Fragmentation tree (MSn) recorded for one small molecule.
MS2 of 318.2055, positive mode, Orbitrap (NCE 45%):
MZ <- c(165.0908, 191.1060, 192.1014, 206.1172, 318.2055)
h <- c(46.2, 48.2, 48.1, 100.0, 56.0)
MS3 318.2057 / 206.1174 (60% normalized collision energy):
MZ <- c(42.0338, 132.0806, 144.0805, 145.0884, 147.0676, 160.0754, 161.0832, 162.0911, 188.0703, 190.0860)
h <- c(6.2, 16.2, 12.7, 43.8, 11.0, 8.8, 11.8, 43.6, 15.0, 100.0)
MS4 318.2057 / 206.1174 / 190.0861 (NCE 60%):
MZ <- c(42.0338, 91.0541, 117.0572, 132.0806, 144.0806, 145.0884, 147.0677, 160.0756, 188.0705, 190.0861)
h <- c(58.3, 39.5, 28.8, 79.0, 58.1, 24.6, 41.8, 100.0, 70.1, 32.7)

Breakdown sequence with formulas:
C19H28NO3+, minus C7H12O gives C12H16NO2+, minus CH4 gives C11H12NO2+
Question: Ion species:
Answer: [M+H]+
Question: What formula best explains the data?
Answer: C19H27NO3
Question: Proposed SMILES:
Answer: COc1cc2c(cc1OC)C1C(CC(C)C)C(=O)CCN1CC2
